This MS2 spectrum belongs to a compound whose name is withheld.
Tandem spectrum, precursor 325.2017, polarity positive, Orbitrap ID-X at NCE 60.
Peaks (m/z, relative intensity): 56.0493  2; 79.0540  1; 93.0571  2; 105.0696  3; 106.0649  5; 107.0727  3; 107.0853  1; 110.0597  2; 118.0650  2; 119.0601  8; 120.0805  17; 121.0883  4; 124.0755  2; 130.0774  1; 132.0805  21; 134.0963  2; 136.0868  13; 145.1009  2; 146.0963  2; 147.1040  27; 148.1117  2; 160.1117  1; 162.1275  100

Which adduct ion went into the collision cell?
[M+H]+
Formula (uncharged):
C19H24N4O
Detected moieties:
amide, aniline nitrogen, benzene ring, pyridine
Please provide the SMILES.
c1cc(C)nc(C=NNC(=O)C(CC)Nc2ccc(C)cc2C)c1
